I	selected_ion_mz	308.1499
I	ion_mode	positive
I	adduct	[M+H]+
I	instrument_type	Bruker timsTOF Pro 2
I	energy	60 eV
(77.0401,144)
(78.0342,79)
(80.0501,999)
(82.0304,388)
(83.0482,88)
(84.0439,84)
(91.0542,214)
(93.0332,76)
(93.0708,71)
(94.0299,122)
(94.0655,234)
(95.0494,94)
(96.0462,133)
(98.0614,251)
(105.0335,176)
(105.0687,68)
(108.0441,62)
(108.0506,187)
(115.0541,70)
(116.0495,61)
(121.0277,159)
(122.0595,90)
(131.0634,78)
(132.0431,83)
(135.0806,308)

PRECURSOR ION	C16H22NO5+
FRAGMENTS	135.0806 C9H11O+, 121.0277 C7H5O2+, 105.0335 C7H5O+, 98.0614 C5H8NO+, 94.0655 C6H8N+, 91.0542 C7H7+, 82.0304 C4H4NO+, 80.0501 C5H6N+
FORMULA	C16H21NO5
SMILES	CC1(C)CN(C(=O)C2=CC(O)C(O)C(O)C2)C1c1ccco1
